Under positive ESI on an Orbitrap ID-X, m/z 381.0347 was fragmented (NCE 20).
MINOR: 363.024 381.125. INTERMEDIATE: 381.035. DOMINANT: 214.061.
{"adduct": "[M+H]+", "formula": "C18H13BrN4O", "groups": "amide; nitrile; benzene ring; imidazole; aryl bromide", "smiles": "c1cc(C#N)ccc1-n1cnc(C(=O)Nc2ccc(Br)c(C)c2)c1"}
